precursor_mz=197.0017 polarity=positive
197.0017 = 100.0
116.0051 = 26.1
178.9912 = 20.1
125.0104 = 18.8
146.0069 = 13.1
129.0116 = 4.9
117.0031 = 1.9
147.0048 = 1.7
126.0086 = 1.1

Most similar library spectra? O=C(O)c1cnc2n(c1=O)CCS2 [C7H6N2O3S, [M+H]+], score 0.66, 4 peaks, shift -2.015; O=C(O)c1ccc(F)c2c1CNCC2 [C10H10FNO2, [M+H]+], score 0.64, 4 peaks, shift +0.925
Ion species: [M+H]+
Possible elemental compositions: C7H4N2O3S (+0.8 ppm), C7HF5O (-1.7 ppm), C6H6ClFO4 (+2.9 ppm), C7H2ClFN4 (-4.0 ppm); 7 CHNOPSFCl formulas within 5 ppm
From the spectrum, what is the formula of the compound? C7H4N2O3S
What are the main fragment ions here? 178.9912 C7H3N2O2S+
Structure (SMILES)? O=C(O)c1cnc2sccn2c1=O
Instrument: Orbitrap ID-X
CE: NCE 20%
